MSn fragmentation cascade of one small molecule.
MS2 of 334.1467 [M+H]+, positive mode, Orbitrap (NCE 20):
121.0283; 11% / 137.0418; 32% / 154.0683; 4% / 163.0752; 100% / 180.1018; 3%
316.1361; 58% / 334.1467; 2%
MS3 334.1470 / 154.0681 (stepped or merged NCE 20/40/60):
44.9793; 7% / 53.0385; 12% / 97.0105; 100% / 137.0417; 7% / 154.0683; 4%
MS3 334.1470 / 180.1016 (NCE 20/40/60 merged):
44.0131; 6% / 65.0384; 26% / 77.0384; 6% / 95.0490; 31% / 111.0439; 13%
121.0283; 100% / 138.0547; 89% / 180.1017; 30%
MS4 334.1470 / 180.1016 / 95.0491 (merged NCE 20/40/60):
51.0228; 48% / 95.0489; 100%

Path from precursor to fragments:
C18H24NO3S+, minus C10H12O3 gives C8H12NS+
C18H24NO3S+, minus C8H10OS gives C10H14NO2+, minus C4H7NO gives C6H7O+
{"formula": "C18H23NO3S", "smiles": "CC(C)Oc1ccc(C(=O)NCC(C)(O)Cc2ccsc2)cc1"}
